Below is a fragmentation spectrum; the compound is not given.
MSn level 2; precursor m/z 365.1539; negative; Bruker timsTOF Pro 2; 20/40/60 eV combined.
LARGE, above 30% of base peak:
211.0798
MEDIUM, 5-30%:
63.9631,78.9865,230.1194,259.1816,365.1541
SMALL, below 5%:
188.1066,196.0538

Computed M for [M-H]-: 365.1539 + 1.0073 = 366.1612
Mass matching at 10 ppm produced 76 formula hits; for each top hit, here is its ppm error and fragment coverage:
C18H26N2O4S -0.4 ppm, 100%
C12H27N6O3PS +2.4 ppm, 100%
C11H23FN8O3S +3.8 ppm, 100%
Result: C18H26N2O4S (-0.4 ppm, RDBE 7). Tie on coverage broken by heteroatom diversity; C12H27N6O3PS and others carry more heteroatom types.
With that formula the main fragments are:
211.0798 C11H15O2S-, loss of C7H10N2O2
78.9865 CH3O2S-, loss of C17H22N2O2
63.9631 O2S-, loss of C18H25N2O2
Fragmentation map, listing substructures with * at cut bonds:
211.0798 *CS(=O)(=O)c1c(C)c(C)cc(C)c1C
78.9865 *CS(*)(=O)=O
Assigned: N-[2-oxo-2-(pyrrolidin-1-yl)ethyl]-2-(2,3,5,6-tetramethylbenzenesulfonyl)acetamide / C18H26N2O4S / Cc1cc(C)c(C)c(S(=O)(=O)CC(=O)NCC(=O)N2CCCC2)c1C
